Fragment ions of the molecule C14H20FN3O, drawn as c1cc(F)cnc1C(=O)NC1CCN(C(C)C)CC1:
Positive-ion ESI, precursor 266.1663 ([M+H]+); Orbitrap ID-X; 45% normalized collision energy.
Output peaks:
strong, > 30 %: m/z 126.1276 [C8H16N+], 84.0807 [C5H10N+]
medium, 5–30 %: m/z 56.0494 [C3H6N+], 55.0542 [C4H7+], 142.0299, 123.0352 [C6H4FN2+], 67.0541 [C5H7+], 72.0807 [C4H10N+], 179.0616 [C9H8FN2O+]
weak, ≤ 5 %: m/z 207.0929 [C11H12FN2O+], 124.1120 [C8H14N+], 266.1664 [C14H21FN3O+], 58.0651 [C3H8N+], 42.0339 [C2H4N+], 82.0650 [C5H8N+], 69.0698 [C5H9+]
